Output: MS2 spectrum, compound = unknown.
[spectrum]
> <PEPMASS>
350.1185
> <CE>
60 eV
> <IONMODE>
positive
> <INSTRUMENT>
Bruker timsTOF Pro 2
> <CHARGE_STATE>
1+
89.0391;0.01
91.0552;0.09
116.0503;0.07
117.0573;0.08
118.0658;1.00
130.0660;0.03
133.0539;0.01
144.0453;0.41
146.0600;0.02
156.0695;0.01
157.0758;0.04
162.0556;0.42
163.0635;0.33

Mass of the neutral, [M+H]+ basis: 350.1185 - 1.0073 = 349.1112 Da
Taking C16H19N3O4S from the 85 candidates at 10 ppm (+4.6 ppm error, RDBE 9).
Top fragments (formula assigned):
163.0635 C9H9NO2+, loss of C7H11N2O2S
162.0556 C9H8NO2+, loss of C7H12N2O2S
144.0453 C9H6NO+, loss of C7H14N2O3S
118.0658 C8H8N+, loss of C8H12N2O4S
91.0552 C7H7+, loss of C9H13N3O4S; benzyl/tropylium
Substructures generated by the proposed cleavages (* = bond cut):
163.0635 *N1CCc2ccc(C(=O)O)cc21
162.0556 *N1CCc2ccc(C(=O)O)cc21
144.0453 *C(=O)c1ccc2c(c1)N(*)CC2
118.0658 *c1ccc2c(c1)N(*)CC2
Identified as c1c(S(=O)(=O)N2CCc3ccc(C(=O)O)cc32)ncn1CC(C)C (molecular formula C16H19N3O4S).
